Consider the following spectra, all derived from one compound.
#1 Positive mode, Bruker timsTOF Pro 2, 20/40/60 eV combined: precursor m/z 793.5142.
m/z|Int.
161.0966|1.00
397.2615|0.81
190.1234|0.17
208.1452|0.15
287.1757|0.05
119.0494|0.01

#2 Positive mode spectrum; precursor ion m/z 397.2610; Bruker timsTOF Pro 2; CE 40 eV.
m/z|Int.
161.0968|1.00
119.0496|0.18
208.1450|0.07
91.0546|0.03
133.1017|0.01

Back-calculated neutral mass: 396.2535 from 793.5142 as [2M+H]+, 396.2537 from 397.2610 as [M+H]+.
1. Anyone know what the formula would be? C23H32N4O2
2. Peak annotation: from the [2M+H]+ precursor, 397.2615 C23H33N4O2+; 287.1757 C17H23N2O2+; 208.1452 C11H18N3O+; 190.1234 C12H16NO+; 161.0966 C11H13O+
3. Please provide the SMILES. c12c(CNCC3CC(=O)N(C)C3c3c(C)nn(C)c3C)cccc1CC(C)(C)O2
